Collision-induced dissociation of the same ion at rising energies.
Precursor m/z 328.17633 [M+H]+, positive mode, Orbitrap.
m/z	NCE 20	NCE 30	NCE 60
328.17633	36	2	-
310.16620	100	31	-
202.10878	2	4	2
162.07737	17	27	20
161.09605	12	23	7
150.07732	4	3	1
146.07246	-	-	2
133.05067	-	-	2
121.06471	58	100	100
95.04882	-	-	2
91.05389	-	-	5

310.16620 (C17H20N5O+) is most intense at low collision energy but is overtaken by 121.06471 (C8H9O+) at high collision energy.
Fragments: 310.16620 C17H20N5O+; 162.07737 C7H8N5+; 161.09605 C11H13O+; 121.06471 C8H9O+
Formula: C17H21N5O2
Smiles: COc1ccc(CC(C)(O)CNc2ncnc3c2ncn3C)cc1
